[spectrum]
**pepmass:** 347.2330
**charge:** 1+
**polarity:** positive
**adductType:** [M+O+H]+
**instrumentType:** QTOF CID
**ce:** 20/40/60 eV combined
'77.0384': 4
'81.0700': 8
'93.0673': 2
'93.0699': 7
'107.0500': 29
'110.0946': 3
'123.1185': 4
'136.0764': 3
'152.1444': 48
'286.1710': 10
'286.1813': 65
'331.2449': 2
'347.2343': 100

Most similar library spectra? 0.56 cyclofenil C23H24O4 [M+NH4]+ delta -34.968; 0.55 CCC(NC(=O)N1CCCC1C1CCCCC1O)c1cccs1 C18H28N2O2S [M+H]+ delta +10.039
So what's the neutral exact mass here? 330.2307
Formula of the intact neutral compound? C20H30N2O2
Which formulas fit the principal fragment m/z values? 286.1813 C18H24NO2+, 286.1710 C17H22N2O2+, 152.1444 C10H18N+, 107.0500 C7H7O+, 81.0700 C6H9+
Can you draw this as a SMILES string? CN(C)C1CCC2(CC1)CCN(C(=O)Cc1ccc(O)cc1)CC2
